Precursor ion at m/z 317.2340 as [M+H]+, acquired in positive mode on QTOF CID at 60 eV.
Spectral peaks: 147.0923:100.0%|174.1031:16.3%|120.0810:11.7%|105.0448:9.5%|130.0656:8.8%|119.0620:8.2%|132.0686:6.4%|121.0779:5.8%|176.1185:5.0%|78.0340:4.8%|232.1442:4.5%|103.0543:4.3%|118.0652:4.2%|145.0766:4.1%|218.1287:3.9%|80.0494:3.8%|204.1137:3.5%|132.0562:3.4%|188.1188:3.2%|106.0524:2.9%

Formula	C18H28N4O
Smiles	CC(C)C1CN(C)CCN1C(=O)c1cc(N2CCCC2)ccn1
Name	4-methyl-2-(propan-2-yl)-1-[4-(pyrrolidin-1-yl)pyridine-2-carbonyl]piperazine
